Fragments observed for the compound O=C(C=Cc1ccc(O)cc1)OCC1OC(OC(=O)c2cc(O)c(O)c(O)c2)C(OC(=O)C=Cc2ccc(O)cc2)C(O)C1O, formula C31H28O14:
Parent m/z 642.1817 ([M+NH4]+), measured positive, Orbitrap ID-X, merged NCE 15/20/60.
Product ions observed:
91.054; 170 / 119.049; 463 / 147.044; 1000 / 153.018; 652 / 213.040; 91 / 231.065; 246 / 443.098; 197 / 461.108; 733
